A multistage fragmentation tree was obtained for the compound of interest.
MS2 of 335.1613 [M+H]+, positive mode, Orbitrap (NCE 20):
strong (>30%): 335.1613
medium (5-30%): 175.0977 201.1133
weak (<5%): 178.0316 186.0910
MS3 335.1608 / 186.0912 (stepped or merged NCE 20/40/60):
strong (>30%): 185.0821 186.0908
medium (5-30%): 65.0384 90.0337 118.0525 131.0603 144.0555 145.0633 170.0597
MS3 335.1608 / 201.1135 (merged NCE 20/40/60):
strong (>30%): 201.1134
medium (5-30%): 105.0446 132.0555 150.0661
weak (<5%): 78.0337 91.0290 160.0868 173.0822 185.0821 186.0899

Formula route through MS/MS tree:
C18H19N6O+, minus C7H6N2O gives C11H13N4+
Which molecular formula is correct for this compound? C18H18N6O. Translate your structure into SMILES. Cc1cc2c(N3CCN(c4nc5ccccc5o4)CC3)nccn2n1.
